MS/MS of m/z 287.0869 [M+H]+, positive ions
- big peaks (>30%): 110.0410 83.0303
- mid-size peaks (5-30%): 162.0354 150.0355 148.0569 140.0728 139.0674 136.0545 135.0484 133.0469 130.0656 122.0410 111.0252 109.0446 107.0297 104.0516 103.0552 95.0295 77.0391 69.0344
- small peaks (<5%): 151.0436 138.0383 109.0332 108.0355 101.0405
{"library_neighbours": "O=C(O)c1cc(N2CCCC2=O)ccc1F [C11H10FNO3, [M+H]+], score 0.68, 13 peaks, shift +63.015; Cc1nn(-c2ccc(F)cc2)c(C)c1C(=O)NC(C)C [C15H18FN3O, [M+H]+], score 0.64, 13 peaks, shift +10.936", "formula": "C12H15FN2O3S", "fragments": "150.0355 C8H5FNO+; 122.0410 C7H5FN+; 110.0410 C6H5FN+", "rdbe": "6", "smiles": "CN(C)S(=O)(=O)c1cc(NC(=O)C2CC2)ccc1F", "name": "N-[3-(dimethylsulfamoyl)-4-fluorophenyl]cyclopropanecarboxamide", "instrument": "Bruker timsTOF Pro 2", "collision_energy": "60 eV", "ccs": "164.1"}
